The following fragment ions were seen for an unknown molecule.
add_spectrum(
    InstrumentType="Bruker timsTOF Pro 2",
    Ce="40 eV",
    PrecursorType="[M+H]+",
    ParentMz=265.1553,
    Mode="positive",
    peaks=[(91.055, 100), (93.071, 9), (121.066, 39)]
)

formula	C14H20N2O3
smiles	COc1ccccc1CN(C)C(=O)C1CNCCO1
